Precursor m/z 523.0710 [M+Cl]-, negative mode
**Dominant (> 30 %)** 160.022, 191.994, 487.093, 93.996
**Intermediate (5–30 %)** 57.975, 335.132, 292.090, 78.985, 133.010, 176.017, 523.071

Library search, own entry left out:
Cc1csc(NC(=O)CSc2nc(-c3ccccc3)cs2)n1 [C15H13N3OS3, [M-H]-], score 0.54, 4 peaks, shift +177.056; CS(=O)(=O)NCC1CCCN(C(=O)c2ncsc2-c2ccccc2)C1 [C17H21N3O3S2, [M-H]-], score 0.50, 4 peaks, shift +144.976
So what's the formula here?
C22H24N4O3S3
Annotate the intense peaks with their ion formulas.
487.093 C22H23N4O3S3-, 93.996 CH4NO2S-, 78.985 CH3O2S-, 57.975 CNS-
Structure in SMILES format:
CS(=O)(=O)N1CCN(c2ccccc2NC(=O)CSc2nc(-c3ccccc3)cs2)CC1
Instrument:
Orbitrap ID-X
CE:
NCE 15/20/60 merged
